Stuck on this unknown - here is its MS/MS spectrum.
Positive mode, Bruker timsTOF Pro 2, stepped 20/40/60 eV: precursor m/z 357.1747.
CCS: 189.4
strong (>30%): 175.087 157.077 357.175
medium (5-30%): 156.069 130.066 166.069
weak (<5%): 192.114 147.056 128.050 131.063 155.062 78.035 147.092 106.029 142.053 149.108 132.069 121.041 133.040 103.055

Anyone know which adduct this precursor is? [M+H]+
Which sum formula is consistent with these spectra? C19H24N4OS
Elucidated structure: O=C(NCCc1nc2c(s1)CCCC2)c1cccnc1N1CCCC1
Substance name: 2-(pyrrolidin-1-yl)-N-[2-(4,5,6,7-tetrahydro-1,3-benzothiazol-2-yl)ethyl]pyridine-3-carboxamide
